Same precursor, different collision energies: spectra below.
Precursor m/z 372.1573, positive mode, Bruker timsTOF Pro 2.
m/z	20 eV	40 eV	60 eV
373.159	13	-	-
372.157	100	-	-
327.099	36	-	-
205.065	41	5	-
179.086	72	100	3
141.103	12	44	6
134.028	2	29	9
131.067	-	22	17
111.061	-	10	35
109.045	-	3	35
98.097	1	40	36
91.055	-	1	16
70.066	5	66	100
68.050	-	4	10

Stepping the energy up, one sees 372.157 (C14H25F3N3O3S+) lose its lead to 70.066 (C4H8N+).
Adduct	[M+H]+
Formula	C14H24F3N3O3S
Name	3-(ethylsulfamoyl)-N-{[1-(trifluoromethyl)cyclopentyl]methyl}pyrrolidine-1-carboxamide
Smiles	CCNS(=O)(=O)C1CCN(C(=O)NCC2(C(F)(F)F)CCCC2)C1
